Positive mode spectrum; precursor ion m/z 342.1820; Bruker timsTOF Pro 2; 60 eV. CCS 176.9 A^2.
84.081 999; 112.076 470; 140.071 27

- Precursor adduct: [M+H]+
- Assigned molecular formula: C19H23N3O3
- Top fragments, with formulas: 112.076 C6H10NO+; 84.081 C5H10N+
- Please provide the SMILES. O=C1CCCCN1CC(=O)N1CCCCC1c1nc2ccccc2o1
